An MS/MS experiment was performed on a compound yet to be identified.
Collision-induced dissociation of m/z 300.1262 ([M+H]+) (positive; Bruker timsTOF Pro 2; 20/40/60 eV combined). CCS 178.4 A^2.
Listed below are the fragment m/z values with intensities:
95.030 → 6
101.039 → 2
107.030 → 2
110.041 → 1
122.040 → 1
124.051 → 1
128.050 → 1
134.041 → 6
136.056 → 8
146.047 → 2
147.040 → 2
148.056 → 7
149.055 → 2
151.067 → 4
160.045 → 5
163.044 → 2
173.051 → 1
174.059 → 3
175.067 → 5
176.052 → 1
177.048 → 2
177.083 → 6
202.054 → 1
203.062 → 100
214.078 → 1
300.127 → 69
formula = C15H14FN5O
groups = amide; benzene ring; pyrazole; aryl fluoride
smiles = Cc1c(C(=O)Nc2cnn(C)c2)cnn1-c1ccc(F)cc1
